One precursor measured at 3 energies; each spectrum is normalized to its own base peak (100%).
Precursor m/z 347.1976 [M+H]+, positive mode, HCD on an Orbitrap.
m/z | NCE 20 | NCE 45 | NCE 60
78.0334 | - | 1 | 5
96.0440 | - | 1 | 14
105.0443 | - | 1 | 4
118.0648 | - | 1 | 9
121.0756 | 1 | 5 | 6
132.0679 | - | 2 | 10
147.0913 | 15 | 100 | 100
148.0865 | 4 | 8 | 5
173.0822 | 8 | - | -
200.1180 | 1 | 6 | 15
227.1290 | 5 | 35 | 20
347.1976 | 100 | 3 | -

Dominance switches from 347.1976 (C20H23N6+) to 147.0913 (C9H11N2+) across the collision energy range.
{"fragments": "227.1290 C13H15N4+; 147.0913 C9H11N2+", "formula": "C20H22N6", "smiles": "Cc1cccc(-c2nnc(C)c(N3CCN(c4ccccn4)CC3)n2)c1", "name": "6-METHYL-3-(3-METHYLPHENYL)-5-[4-(PYRIDIN-2-YL)PIPERAZIN-1-YL]-1,2,4-TRIAZINE"}
